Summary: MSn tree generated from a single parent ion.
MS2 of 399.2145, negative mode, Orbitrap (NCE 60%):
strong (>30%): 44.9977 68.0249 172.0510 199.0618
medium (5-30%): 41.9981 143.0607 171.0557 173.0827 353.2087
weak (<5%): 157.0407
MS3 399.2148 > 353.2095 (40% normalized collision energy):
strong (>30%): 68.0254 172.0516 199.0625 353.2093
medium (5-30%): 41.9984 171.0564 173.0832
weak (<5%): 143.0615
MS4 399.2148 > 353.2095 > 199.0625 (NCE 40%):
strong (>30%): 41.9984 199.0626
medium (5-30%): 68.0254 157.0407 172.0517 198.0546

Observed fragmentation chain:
C20H27N6O3- -(CH2O2)-> C19H25N6O- -(C9H18N2)-> C10H7N4O-
- Fragmented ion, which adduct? [M+HCOO]-
- Formula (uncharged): C19H26N6O
- Molecular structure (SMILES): O=C(Nc1cccc(Cn2cncn2)c1)N1CCCC(N2CCCC2)C1
